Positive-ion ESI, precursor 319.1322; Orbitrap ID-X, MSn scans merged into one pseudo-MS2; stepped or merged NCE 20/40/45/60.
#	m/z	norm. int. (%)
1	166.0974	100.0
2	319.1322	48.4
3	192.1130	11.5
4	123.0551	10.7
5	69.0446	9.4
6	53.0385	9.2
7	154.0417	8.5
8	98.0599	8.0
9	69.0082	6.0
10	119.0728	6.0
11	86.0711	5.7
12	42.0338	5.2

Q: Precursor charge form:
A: [M+H]+
Q: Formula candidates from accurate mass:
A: C13H22N2O5S (-0.1 ppm), C16H19ClN4O (+0.6 ppm), C11H16F2N6O3 (-0.9 ppm), C8H23ClN6O3S (+2.6 ppm), C15H23ClO5 (+4.8 ppm); 26 CHNOPSFCl formulas within 5 ppm
Q: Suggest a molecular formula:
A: C16H19ClN4O
Q: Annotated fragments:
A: 192.1130 C10H14N3O+; 166.0974 C8H12N3O+; 154.0417 C8H9ClN+; 123.0551 C6H7N2O+; 119.0728 C8H9N+; 53.0385 C4H5+; 42.0338 C2H4N+
Q: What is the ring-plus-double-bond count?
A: 9
Q: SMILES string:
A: Cc1[nH]c(N2CCN(c3cccc(Cl)c3)CC2)nc(=O)c1C
